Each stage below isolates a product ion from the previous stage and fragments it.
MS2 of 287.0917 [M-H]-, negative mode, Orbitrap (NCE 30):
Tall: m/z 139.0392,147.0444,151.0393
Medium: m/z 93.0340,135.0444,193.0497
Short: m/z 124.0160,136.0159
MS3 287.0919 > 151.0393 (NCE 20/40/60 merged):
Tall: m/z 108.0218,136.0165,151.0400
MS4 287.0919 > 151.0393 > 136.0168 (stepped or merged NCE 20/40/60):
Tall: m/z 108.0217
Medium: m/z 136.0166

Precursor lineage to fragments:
C16H15O5- -(C8H8O2)-> C8H7O3- -(CH3)-> C7H4O3-
Formula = C16H16O5
Smiles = COc1cc(O)cc(O)c1CCC(=O)c1ccc(O)cc1
Name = Loureirin D
